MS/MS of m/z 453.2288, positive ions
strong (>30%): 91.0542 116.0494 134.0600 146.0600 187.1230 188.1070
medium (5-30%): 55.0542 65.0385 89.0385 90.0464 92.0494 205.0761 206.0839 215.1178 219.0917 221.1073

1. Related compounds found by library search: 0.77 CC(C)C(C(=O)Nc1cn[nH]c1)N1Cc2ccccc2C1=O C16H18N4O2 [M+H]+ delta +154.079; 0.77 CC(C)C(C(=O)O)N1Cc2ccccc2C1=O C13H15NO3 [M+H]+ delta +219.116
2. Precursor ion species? [M+H]+
3. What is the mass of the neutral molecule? 452.2212
4. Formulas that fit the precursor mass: C28H28N4O2 (+0.7 ppm), C20H32N6O4S (+2.1 ppm), C18H29FN10OS (-3.4 ppm); 76 CHNOPSFCl formulas within 5 ppm
5. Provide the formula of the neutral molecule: C28H28N4O2
6. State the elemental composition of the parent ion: C28H29N4O2+
7. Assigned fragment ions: 188.1070 C12H14NO+; 187.1230 C12H15N2+; 146.0600 C9H8NO+; 134.0600 C8H8NO+; 116.0494 C8H6N+; 91.0542 C7H7+; 89.0385 C7H5+; 55.0542 C4H7+
8. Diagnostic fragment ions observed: 91.0542 = benzyl/tropylium
9. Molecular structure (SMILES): CC(C)C(C(=O)NC(Cc1ccccc1)c1nc2ccccc2[nH]1)N1Cc2ccccc2C1=O
10. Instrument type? Orbitrap ID-X, MSn scans merged into one pseudo-MS2
11. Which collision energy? stepped or merged NCE 20/30/40/60
